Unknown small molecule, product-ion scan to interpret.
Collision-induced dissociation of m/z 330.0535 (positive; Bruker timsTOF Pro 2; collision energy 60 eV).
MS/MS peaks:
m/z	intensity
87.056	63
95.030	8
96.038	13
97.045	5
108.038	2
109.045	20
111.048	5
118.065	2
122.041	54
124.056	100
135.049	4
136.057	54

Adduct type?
[M+H]+
Assign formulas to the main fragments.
122.041 C7H5FN+, 95.030 C6H4F+, 87.056 C3H7N2O+
Can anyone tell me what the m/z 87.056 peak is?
C3H7N2O+
Which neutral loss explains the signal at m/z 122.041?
C3H7F3N2O3S
MolecularFormula:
C10H11F4N3O3S
RDB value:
5
Proposed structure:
NC(=O)NCCNc1ccc(F)cc1S(=O)(=O)C(F)(F)F
Substance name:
{2-[(4-fluoro-2-trifluoromethanesulfonylphenyl)amino]ethyl}urea
